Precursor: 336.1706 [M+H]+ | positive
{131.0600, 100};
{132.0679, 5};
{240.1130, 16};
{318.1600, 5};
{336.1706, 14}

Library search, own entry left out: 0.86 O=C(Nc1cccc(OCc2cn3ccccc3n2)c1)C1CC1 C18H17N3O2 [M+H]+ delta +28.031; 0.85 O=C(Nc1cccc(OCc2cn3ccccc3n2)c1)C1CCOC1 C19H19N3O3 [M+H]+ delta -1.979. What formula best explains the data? C20H21N3O2. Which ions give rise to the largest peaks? 318.1600 C20H20N3O+; 240.1130 C14H14N3O+; 132.0679 C8H8N2+; 131.0600 C8H7N2+. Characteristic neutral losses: H2O (water) to 318.1600. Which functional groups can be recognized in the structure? amide; benzene ring; pyridine; imidazole. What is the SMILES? O=C(Nc1cccc(OCc2cn3ccccc3n2)c1)C1CCCC1. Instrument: Orbitrap ID-X. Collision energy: 30% (normalized).
